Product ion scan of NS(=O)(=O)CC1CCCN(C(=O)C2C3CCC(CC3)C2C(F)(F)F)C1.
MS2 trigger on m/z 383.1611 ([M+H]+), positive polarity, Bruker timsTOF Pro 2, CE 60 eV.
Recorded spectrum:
strong (>30%): 135.042 [C6H6F3+] 115.036
medium (5-30%): 179.086 177.090 [C9H12F3+] 162.059 [C6H12NO2S+] 157.083 137.077 109.046 98.097 [C6H12N+] 95.030
weak (<5%): 149.058 [C7H8F3+] 129.052 [C7H7F2+] 117.070 93.070 91.055
Ion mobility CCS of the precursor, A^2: 179.3
